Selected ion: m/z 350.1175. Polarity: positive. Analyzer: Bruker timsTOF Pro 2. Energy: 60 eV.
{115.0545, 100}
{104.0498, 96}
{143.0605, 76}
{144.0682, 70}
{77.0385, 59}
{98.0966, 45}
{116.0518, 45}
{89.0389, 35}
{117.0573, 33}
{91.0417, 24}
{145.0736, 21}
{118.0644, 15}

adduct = [M+H]+
formula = C16H19N3O4S
smiles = CC1CCCN(S(=O)(=O)c2cnn(-c3ccccc3)c2)C1C(=O)O
name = 3-methyl-1-[(1-phenyl-1H-pyrazol-4-yl)sulfonyl]piperidine-2-carboxylic acid
